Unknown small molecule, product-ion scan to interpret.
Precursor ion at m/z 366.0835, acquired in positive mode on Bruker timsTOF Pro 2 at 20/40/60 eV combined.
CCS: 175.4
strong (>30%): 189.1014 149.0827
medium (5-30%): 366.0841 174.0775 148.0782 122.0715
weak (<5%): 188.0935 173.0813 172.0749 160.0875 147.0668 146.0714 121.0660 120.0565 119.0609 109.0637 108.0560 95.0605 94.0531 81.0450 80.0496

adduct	[M+H]+
neutral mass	365.0758
precursor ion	C15H14F2N5O2S+
fragments	188.0935 C9H10N5+; 174.0775 C8H8N5+; 95.0605 C5H7N2+
formula	C15H13F2N5O2S
rdbe	11
groups	sulfonamide; benzene ring; pyrazole; aryl fluoride
smiles	Cc1ccc(-n2nc(C)cc2NS(=O)(=O)c2ccc(F)cc2F)nn1
